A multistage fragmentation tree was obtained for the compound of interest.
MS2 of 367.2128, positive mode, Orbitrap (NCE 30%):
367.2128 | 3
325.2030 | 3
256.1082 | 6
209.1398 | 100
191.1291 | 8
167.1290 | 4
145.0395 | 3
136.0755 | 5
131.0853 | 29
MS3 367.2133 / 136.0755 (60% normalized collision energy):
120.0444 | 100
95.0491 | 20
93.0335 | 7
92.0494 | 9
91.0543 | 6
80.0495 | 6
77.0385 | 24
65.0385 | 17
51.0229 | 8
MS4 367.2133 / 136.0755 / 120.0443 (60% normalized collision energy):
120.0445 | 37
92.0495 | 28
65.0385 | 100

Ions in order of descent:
C21H27N4O2+, minus C13H17N3O gives C8H10NO+, minus CH4 gives C7H6NO+
1. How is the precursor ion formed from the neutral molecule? [M+H]+
2. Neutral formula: C21H26N4O2
3. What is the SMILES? CC(=O)Nc1cn[nH]c1C1CCCN(C(=O)C2CCCc3ccccc32)C1
4. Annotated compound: N-{3-[1-(1,2,3,4-tetrahydronaphthalene-1-carbonyl)piperidin-3-yl]-1H-pyrazol-4-yl}acetamide
